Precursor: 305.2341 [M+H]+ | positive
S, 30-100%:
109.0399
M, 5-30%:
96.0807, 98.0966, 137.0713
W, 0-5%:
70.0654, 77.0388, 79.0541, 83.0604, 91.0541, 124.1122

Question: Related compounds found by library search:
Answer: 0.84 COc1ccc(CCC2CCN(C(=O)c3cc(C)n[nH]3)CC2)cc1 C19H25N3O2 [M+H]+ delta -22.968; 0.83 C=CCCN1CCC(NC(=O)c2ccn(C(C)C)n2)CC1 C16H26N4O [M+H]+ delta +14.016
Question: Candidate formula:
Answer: C17H28N4O
Question: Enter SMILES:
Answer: CCN1CCCC1C1CCCN1C(=O)c1cc(C)nn1CC
Question: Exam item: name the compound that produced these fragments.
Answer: 1-ethyl-1'-(1-ethyl-3-methyl-1H-pyrazole-5-carbonyl)-2,2'-bipyrrolidine
Question: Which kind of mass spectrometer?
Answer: Bruker timsTOF Pro 2
Question: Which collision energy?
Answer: 60 eV
Question: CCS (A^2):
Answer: 175.6
